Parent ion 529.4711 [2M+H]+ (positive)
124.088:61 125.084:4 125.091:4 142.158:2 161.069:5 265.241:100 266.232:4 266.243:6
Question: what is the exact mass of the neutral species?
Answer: 264.2314
Question: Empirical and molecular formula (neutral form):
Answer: C15H28N4
Question: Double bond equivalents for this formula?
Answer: 4
Question: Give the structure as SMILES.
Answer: CC(C)C(CNCCc1nnc2n1CCC2)C(C)C
Question: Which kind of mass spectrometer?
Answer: Bruker timsTOF Pro 2
Question: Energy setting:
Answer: stepped 20/40/60 eV
Question: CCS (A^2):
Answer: 237.9
